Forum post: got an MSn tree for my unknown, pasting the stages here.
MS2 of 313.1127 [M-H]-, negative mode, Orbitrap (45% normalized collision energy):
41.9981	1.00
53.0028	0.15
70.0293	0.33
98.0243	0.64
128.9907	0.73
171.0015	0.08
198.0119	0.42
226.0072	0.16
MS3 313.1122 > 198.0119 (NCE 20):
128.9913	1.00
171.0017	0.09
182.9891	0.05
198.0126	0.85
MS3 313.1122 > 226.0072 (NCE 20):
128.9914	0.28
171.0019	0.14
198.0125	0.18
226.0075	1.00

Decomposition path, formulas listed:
C15H19ClFN2O2- -(C5H13N)-> C10H6ClFNO2-
1. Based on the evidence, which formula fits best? C15H20ClFN2O2
2. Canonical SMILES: C1CCCCN1CC(CO)NC(=O)c1cc(F)cc(Cl)c1
